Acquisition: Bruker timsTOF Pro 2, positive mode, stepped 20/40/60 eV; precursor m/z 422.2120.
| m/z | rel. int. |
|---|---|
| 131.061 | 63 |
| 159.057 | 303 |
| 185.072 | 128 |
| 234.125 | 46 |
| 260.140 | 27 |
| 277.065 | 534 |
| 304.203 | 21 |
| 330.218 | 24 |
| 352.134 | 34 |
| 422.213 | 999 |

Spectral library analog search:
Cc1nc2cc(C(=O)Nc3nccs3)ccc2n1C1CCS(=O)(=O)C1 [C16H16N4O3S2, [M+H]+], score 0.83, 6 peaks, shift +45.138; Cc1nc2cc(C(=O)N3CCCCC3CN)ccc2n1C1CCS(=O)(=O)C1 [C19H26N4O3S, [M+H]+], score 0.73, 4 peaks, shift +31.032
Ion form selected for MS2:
[M+H]+
Candidate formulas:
C12H32ClN7O7 (-1.1 ppm), C21H31N3O4S (+2.8 ppm), C27H26F3N (+7.1 ppm), C11H33ClN9O4P (-8.2 ppm); 102 CHNOPSFCl formulas within 10 ppm
What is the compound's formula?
C21H31N3O4S
Major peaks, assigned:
352.134 C16H22N3O4S+, 234.125 C12H16N3O2+, 185.072 C11H9N2O+, 159.057 C9H7N2O+, 131.061 C8H7N2+
Candidate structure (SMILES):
CCC(CC)N(CCOC)C(=O)c1ccc2c(c1)nc(C)n2C1CCS(=O)(=O)C1
